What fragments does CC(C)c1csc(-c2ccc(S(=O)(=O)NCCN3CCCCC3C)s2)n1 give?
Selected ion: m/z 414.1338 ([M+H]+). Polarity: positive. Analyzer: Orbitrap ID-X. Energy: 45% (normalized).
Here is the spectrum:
55.0541, 17 (C4H7+)
58.0650, 18 (C3H8N+)
83.0853, 12 (C6H11+)
98.0962, 9 (C6H12N+)
100.1119, 11 (C6H14N+)
112.1119, 41 (C7H14N+)
123.0220, 7 (C2H7N2O2S+)
126.1275, 100 (C8H16N+)
135.0222, 26 (C3H7N2O2S+)
205.1006, 69 (C8H17N2O2S+)
208.0250, 16 (C10H10NS2+)
210.0407, 9 (C10H12NS2+)
224.0199, 13
271.9872, 9 (C10H10NO2S3+)
315.0296, 7 (C12H15N2O2S3+)
414.1343, 23 (C18H28N3O2S3+)
